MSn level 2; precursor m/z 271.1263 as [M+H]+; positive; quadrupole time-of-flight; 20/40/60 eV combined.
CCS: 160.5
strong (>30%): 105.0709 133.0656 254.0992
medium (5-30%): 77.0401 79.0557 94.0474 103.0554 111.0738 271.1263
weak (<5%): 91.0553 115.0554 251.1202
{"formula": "C13H16F2N2O2", "smiles": "NCC(F)(F)CNC(=O)C1CCOc2ccccc21"}
